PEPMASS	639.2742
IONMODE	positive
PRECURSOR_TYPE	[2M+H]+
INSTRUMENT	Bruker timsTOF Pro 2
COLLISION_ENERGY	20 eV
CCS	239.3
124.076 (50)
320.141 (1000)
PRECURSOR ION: C32H37F2N6O6+
FRAGMENTS: 320.141 C16H19FN3O3+; 124.076 C7H10NO+
FORMULA: C16H18FN3O3
GROUPS: amide, lactam, benzene ring, aryl fluoride
SMILES: CC(=O)Nc1ccc(C(=O)NC2CC(=O)N(C3CC3)C2)cc1F
NAME: N-(1-cyclopropyl-5-oxopyrrolidin-3-yl)-4-acetamido-3-fluorobenzamide
